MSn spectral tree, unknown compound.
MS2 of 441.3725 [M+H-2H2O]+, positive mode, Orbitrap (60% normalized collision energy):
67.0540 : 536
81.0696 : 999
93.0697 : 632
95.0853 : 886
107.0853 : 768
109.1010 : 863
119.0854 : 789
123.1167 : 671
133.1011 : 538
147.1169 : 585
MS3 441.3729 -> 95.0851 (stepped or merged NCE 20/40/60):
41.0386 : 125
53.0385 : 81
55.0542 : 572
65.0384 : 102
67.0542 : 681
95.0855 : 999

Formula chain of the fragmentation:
C30H49O2+ -(C23H38O2)-> C7H11+
FORMULA: C30H52O4
CLASS: Prenol lipids / Triterpenoids
NP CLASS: Terpenoids / Triterpenoids
SMILES: CC(C)=CCCC(C)(O)C1CCC2(C)C1C(O)CC1C3(C)CCC(O)C(C)(C)C3C(O)CC12C
NAME: Protopanaxatriol
MAIN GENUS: Panax
